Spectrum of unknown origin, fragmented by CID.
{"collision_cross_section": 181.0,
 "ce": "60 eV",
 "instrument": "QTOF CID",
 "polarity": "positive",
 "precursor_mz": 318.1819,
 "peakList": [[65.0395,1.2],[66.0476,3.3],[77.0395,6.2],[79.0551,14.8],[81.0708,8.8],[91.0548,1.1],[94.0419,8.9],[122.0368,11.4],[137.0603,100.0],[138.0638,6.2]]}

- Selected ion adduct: [M+H]+
- Deduce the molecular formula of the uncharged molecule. C17H23N3O3
- Can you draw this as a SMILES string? CCc1cc(C)c(C(=O)NC(C)c2nc(C3CCCC3)no2)o1
